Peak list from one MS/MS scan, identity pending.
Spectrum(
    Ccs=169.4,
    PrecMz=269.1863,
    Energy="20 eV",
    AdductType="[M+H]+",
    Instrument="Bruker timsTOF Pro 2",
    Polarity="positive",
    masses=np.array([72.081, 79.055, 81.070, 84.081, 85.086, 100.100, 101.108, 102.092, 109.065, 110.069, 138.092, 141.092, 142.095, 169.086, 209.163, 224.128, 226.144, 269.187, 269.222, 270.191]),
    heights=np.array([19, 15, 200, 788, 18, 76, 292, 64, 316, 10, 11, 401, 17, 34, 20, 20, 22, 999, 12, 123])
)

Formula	C14H24N2O3
Smiles	COC(=O)C1CCC(C(=O)N2CC(N(C)C)C2)CC1
